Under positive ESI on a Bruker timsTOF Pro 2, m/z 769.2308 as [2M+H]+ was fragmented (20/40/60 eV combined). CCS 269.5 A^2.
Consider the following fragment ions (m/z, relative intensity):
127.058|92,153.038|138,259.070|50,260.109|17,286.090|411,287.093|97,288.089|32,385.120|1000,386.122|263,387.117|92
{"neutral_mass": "384.1119", "formula": "C18H19F3N2O2S", "rdbe": "9", "smiles": "CCc1sc(C(=O)Nc2cc(C(=O)NCC(F)(F)F)ccc2C)cc1C"}
